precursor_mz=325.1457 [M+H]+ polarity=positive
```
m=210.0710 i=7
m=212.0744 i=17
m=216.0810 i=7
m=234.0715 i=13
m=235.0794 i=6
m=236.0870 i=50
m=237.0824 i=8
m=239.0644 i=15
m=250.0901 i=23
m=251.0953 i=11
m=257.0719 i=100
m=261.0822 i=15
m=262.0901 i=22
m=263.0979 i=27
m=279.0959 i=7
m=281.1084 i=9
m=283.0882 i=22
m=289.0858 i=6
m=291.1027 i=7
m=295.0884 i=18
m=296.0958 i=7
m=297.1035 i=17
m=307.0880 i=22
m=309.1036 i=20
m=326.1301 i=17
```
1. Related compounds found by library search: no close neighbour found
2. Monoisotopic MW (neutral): 324.1386
3. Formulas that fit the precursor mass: C18H17FN4O (-0.7 ppm), C18H25FS2 (+0.8 ppm), C20H21ClN2 (-2.8 ppm); 22 CHNOPSFCl formulas within 5 ppm
4. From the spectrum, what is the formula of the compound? C18H17FN4O
5. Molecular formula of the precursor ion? C18H18FN4O+
6. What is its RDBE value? 12
7. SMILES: NC(=O)c1cccc2[nH]c(-c3ccc(C4CCCN4)cc3F)nc12
8. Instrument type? Orbitrap ID-X
9. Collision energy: 60% (normalized)
